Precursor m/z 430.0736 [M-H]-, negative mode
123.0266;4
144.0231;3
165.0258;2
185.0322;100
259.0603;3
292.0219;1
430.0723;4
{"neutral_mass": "431.0817", "formula": "C17H11F6N5O2", "precursor_ion": "C17H10F6N5O2-", "smiles": "O=C(NCc1ccc(OC(F)(F)F)cc1)c1nnn(-c2ccc(C(F)(F)F)cc2)n1", "instrument": "Orbitrap ID-X", "collision_energy": "NCE 20%"}
